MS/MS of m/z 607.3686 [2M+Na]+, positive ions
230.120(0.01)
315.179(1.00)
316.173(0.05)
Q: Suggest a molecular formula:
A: C15H24N4O2
Q: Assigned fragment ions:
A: 315.179 C15H24N4NaO2+
Q: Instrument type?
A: Bruker timsTOF Pro 2
Q: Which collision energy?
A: 40 eV
Q: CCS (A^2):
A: 244.9
